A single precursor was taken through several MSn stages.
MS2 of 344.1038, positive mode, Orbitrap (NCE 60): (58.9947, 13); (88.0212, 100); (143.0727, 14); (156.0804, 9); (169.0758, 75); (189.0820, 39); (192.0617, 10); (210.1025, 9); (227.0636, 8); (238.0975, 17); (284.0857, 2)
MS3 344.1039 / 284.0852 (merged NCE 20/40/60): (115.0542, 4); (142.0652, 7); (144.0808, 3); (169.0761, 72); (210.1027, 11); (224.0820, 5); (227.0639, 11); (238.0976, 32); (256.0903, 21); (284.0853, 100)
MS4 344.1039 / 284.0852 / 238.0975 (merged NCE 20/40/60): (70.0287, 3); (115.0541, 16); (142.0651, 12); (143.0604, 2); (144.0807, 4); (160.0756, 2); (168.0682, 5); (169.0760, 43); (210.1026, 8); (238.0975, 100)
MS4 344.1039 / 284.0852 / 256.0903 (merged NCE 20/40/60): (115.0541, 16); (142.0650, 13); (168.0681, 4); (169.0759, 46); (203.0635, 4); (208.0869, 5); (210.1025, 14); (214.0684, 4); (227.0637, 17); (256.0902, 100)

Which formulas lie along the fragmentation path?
C15H17F3N3OS+, minus F3H3 gives C15H14N3OS+, minus CH2S gives C14H12N3O+
C15H17F3N3OS+, minus F3H3 gives C15H14N3OS+, minus CO gives C14H14N3S+
{"adduct": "[M+H]+", "formula": "C15H16F3N3OS", "smiles": "O=C(NCCc1c(C(F)(F)F)[nH]c2ccccc12)C1CSCN1"}
